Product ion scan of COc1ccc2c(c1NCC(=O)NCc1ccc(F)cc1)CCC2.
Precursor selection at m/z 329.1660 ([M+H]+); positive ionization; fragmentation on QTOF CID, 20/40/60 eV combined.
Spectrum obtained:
109.0451 9 C7H6F+
120.0812 5 C8H10N+
144.0814 10
145.0888 10 C10H11N+
146.0606 13
147.0692 3
148.0761 9 C9H10NO+
160.0763 23
161.0839 35 C10H11NO+
163.0993 5 C10H13NO+
176.1080 100
329.1659 20 C19H22FN2O2+
